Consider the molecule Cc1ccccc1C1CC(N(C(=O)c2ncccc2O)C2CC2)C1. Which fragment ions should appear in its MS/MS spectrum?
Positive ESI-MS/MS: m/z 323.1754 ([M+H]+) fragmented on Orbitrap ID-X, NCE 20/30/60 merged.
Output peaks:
strong (>30%): 105.070 [C8H9+] 145.101 [C11H13+]
medium (5-30%): 58.065 [C3H8N+] 91.054 [C7H7+] 115.054 [C9H7+] 117.070 [C9H9+] 129.070 [C10H9+] 130.077 [C10H10+] 179.082 [C9H11N2O2+] 202.159 [C14H20N+] 323.175 [C20H23N2O2+]
weak (<5%): 103.054 [C8H7+] 112.039 128.062 [C10H8+] 143.085 [C11H11+]
